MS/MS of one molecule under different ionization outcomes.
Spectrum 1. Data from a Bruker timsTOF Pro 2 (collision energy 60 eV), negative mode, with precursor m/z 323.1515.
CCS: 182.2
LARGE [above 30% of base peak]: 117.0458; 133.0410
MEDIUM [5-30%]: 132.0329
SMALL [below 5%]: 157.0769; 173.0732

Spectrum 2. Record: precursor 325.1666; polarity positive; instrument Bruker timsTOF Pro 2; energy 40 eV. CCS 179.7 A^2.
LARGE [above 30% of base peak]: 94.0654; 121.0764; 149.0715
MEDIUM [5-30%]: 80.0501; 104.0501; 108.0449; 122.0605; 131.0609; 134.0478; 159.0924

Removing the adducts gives 324.1588 from 323.1515 as [M-H]-; 324.1593 from 325.1666 as [M+H]+.
Elemental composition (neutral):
C18H20N4O2
Note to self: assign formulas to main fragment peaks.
from the [M+H]+ precursor, 149.0715 C8H9N2O+, 121.0764 C7H9N2+, 108.0449 C6H6NO+, 94.0654 C6H8N+, 80.0501 C5H6N+
Structural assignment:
c1cccc2c1N(C(=O)C1CC1c1cnn(C)c1)CC(C)C(=O)N2
